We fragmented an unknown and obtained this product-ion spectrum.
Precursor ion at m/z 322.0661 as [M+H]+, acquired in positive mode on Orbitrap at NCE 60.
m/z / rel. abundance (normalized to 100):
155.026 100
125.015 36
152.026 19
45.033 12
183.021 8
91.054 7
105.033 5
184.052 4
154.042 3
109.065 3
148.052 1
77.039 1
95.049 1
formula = C16H16ClNO2S
groups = ester; methoxy; tertiary amine; benzene ring; thiophene; aryl chloride
name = clopidogrel
smiles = COC(=O)C(c1ccccc1Cl)N1CCc2sccc2C1
